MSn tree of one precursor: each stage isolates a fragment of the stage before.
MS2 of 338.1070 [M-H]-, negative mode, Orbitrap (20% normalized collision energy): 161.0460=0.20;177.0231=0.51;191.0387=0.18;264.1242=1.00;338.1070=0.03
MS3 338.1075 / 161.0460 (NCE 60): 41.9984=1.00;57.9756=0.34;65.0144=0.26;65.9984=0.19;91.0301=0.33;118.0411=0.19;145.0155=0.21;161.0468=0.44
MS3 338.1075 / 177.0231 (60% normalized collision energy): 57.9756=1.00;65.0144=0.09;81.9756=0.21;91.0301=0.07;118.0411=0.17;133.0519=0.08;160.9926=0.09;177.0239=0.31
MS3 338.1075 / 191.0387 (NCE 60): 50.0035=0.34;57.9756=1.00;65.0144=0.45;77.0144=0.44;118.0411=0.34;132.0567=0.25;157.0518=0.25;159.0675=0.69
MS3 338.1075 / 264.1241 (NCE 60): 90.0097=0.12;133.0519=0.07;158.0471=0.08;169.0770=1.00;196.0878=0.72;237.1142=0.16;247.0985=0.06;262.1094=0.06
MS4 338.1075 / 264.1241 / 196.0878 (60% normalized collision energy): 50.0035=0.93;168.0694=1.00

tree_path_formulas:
C17H16N5OS-, minus C10H11NO gives C7H5N4S-
C17H16N5OS-, minus C9H9NO gives C8H7N4S-
Question: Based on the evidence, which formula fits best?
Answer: C17H17N5OS
Question: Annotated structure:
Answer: n1c(C)ncc2c(SCC(=O)Nc3cc(C)ccc3C)ncnc12
